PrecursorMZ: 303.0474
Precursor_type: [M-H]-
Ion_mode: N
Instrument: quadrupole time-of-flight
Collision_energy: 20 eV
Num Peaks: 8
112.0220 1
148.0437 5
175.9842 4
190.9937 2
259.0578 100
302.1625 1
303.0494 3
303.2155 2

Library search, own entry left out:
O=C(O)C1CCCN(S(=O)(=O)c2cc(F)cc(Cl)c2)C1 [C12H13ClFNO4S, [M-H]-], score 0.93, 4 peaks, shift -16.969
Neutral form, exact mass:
304.0551
Determine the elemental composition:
C11H16N2O4S2
Elemental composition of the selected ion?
C11H15N2O4S2-
RDB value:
5
Propose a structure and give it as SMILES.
Cc1nc(C)c(S(=O)(=O)N2CC(C)C(C(=O)O)C2)s1
